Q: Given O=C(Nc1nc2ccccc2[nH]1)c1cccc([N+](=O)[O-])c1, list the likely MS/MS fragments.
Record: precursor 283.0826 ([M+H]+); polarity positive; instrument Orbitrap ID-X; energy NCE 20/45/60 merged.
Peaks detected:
s [30-100%]: 150.019 [C7H4NO3+], 283.083 [C14H11N4O3+], 104.026 [C7H4O+]
m [5-30%]: 136.016, 76.031 [C6H4+], 135.055, 237.091 [C14H11N3O+], 219.080 [C14H9N3+]
w [0-5%]: 92.025 [C6H4O+], 265.073 [C14H9N4O2+]
